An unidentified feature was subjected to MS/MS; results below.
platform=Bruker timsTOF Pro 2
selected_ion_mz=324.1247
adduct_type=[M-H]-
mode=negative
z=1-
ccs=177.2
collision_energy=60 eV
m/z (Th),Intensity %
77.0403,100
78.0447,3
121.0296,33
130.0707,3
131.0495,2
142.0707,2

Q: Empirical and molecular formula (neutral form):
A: C19H19NO4
Q: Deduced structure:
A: O=C(O)c1cccc(C(=O)N2CCOC(Cc3ccccc3)C2)c1
